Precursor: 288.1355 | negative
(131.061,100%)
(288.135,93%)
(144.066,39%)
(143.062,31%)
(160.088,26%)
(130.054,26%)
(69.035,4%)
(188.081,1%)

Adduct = [M-H]-
Candidate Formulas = C15H19N3O3 (+0.5 ppm), C10H22F3N3OS (-2.7 ppm), C10H20ClN7O (+3.4 ppm), C13H24NO4P (-5.3 ppm); 20 CHNOPSFCl formulas within 10 ppm
Formula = C15H19N3O3
Name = N-[2-(1H-1,3-benzodiazol-2-yl)ethyl]-4-hydroxyoxane-4-carboxamide
Smiles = O=C(NCCc1nc2ccccc2[nH]1)C1(O)CCOCC1
Instrument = Bruker timsTOF Pro 2
Collision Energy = stepped 20/40/60 eV
Ccs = 167.4
